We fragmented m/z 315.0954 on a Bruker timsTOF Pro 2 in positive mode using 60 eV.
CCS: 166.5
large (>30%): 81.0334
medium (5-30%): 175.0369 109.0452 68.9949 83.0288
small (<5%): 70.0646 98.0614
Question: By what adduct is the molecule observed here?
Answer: [M+H]+
Question: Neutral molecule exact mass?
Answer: 314.0878
Question: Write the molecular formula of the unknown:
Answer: C14H13F3N2O3
Question: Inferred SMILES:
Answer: O=C(NCc1ccc(OC(F)(F)F)cc1)NCc1ccco1
